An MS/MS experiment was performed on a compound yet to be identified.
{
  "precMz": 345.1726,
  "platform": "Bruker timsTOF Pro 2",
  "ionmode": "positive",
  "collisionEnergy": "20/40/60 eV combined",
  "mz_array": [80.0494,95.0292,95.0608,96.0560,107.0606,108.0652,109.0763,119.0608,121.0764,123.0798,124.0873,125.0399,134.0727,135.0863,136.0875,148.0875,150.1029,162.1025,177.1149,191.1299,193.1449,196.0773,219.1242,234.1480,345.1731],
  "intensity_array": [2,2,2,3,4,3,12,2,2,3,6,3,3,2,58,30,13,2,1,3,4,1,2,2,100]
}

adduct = [M+H]+
formula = C18H21FN4O2
smiles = O(CC(=O)N1CCN(c2nc(C)cnc2C)CC1)c1ccc(F)cc1
